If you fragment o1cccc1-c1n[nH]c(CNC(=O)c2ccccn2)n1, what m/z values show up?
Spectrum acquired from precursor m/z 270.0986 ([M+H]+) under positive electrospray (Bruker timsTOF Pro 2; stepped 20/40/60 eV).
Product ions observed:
270.099 : 384 [C13H12N5O2+]
252.089 : 148 [C13H10N5O+]
148.051 : 1000 [C7H6N3O+]
123.056 : 122 [C6H7N2O+]
106.029 : 86 [C6H4NO+]
105.045 : 77 [C6H5N2+]
94.029 : 440
78.034 : 449 [C5H4N+]
